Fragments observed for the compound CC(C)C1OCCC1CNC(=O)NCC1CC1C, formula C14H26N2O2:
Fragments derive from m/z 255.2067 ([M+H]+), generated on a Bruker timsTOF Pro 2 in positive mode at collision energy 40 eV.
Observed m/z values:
# mass/charge	Rel. Int. (%)	label
67.055	8	C5H7+
69.070	5	C5H9+
71.050	5	C4H7O+
79.055	7	C6H7+
81.070	33	C6H9+
83.086	25	C6H11+
84.081	2	C5H10N+
85.066	2	C5H9O+
86.097	10	C5H12N+
94.078	4	C7H10+
97.101	5	C7H13+
107.086	10	C8H11+
109.102	100	C8H13+
126.128	4	C8H16N+
127.112	3	C8H15O+
128.107	3	C7H14NO+
144.139	8	C8H18NO+
CCS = 162.9
